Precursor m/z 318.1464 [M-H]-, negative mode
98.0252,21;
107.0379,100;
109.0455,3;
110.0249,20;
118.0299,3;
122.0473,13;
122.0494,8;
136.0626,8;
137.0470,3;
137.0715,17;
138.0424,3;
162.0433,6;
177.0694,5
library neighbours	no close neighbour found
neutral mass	319.1532
formula	C16H21N3O4
fragments	162.0433 C8H6N2O2-; 137.0715 C7H9N2O-; 122.0494 C6H6N2O-; 118.0299 C7H4NO-; 110.0249 C5H4NO2-; 107.0379 C6H5NO-; 98.0252 C4H4NO2-
smiles	COc1ccccc1N1CC(C(=O)NC(C)(C)C(N)=O)CC1=O
instrument	Bruker timsTOF Pro 2
collision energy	60 eV
ccs	179.4
